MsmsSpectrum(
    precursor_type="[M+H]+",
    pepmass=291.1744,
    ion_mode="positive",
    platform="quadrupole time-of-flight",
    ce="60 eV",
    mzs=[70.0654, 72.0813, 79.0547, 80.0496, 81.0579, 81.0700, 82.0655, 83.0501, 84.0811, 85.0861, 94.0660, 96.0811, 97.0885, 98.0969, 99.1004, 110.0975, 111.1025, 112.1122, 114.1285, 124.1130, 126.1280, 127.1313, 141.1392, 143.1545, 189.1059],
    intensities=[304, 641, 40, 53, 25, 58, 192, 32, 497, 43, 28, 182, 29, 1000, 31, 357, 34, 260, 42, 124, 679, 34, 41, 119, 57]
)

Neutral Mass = 290.1664
Candidate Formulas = C21H22O (+0.2 ppm), C13H24ClFN4 (-0.8 ppm), C13H26N2O3S (+2.4 ppm); 13 CHNOPSFCl formulas within 10 ppm
Formula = C13H26N2O3S
Fragments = 126.1280 C8H16N+, 112.1122 C7H14N+, 110.0975 C7H12N+, 98.0969 C6H12N+, 84.0811 C5H10N+, 82.0655 C5H8N+, 72.0813 C4H10N+, 70.0654 C4H8N+
Name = N-[(1-ethylpiperidin-3-yl)methyl]-2-methyloxolane-3-sulfonamide
Smiles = CCN1CCCC(CNS(=O)(=O)C2CCOC2C)C1
